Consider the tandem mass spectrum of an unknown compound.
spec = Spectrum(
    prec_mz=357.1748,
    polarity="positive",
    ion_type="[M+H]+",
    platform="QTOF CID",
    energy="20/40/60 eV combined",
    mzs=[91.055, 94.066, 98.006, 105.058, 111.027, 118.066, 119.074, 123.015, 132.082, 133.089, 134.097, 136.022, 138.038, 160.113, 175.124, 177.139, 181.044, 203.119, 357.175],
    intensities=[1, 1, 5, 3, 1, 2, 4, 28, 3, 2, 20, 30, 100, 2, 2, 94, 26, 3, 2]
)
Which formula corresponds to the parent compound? C19H24N4OS. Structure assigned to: N-[cyclopropyl(1,3-thiazol-2-yl)methyl]-4-(3-methylphenyl)piperazine-1-carboxamide. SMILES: Cc1cccc(N2CCN(C(=O)NC(c3nccs3)C3CC3)CC2)c1.
